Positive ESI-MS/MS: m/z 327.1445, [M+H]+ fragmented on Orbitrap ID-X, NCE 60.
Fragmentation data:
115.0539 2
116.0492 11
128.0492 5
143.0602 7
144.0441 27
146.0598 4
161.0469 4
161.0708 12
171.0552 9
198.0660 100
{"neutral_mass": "326.1379", "precursor_ion": "C17H19N4O3+", "fragments": "198.0660 C11H8N3O+; 171.0552 C10H7N2O+; 143.0602 C9H7N2+; 128.0492 C9H6N+; 116.0492 C8H6N+", "formula": "C17H18N4O3", "rdbe": "11", "groups": "amide, benzene ring, indole", "smiles": "O=C(Cn1c(-c2nnco2)cc2ccccc21)NCC1CCCO1"}
